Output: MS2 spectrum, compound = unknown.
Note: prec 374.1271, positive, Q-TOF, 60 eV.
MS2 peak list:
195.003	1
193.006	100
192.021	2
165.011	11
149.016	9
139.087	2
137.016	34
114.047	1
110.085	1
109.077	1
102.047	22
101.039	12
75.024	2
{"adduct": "[M+H]+", "neutral_mass": "373.1193", "fragments": "193.006 C10H6ClO2+, 165.011 C9H6ClO+, 149.016 C9H6Cl+, 137.016 C8H6Cl+, 102.047 C8H6+, 101.039 C8H5+", "formula": "C19H20ClN3O3", "rdbe": "11", "smiles": "Cc1n[nH]c(C)c1C1COCCN1C(=O)c1oc2ccc(Cl)cc2c1C", "name": "4-(5-chloro-3-methyl-1-benzofuran-2-carbonyl)-3-(3,5-dimethyl-1H-pyrazol-4-yl)morpholine"}
